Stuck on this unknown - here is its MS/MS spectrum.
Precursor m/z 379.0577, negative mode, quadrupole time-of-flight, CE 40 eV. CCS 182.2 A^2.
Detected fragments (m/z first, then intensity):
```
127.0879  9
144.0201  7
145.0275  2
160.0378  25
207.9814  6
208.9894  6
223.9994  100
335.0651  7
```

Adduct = [M-H]-
Neutral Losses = CO2 (carbon dioxide) to 335.0651
Formula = C14H15F3N2O5S
Rdbe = 7
Smiles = O=S(=O)(NCC1(C)CCC(=O)N1)c1ccc(C(=O)O)c(C(F)(F)F)c1
